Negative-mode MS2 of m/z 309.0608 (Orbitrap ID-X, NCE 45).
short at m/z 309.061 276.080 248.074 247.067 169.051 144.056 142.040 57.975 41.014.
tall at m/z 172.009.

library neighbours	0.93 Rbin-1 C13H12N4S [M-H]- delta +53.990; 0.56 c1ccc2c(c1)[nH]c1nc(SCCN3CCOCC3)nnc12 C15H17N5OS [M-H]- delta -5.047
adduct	[M-H]-
formula	C16H11FN4S
fragments	169.051 C9H5N4-
rdbe	13
smiles	Fc1ccc(CSc2nnc3c(n2)[nH]c2ccccc23)cc1
